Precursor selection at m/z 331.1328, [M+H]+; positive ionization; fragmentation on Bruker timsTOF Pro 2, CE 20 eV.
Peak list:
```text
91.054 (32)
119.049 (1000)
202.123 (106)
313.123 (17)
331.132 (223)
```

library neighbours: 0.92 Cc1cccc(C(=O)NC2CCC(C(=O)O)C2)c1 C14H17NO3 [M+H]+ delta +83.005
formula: C17H19ClN4O
precursor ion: C17H20ClN4O+
fragments: 202.123 C13H16NO+, 119.049 C8H7O+, 91.054 C7H7+
rdbe: 10
groups: amide; benzene ring; piperidine; pyrimidine; aryl chloride
smiles: Cc1ccc(C(=O)N2CCC(Nc3ncc(Cl)cn3)CC2)cc1
